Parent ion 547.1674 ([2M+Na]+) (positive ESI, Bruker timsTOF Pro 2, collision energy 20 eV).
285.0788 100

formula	C12H14N4OS
